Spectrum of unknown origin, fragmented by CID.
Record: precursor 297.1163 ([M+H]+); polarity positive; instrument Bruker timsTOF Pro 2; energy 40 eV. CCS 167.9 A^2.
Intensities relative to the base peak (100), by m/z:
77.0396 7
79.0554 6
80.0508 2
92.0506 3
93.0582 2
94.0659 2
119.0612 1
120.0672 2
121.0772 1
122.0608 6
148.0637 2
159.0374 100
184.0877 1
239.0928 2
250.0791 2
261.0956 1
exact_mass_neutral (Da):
296.1085
Assign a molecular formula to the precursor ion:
C13H15F2N4O2+
For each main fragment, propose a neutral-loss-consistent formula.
159.0374 C6H5F2N2O+
Assign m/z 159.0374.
C6H5F2N2O+
Neutral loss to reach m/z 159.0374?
C7H10N2O
Q: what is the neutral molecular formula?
C13H14F2N4O2
double_bond_equivalents:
8
Anyone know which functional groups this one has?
amide, alcohol, pyridine, pyrazole
Top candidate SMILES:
Cn1nc(C(=O)NCc2cccc(CO)n2)cc1C(F)F
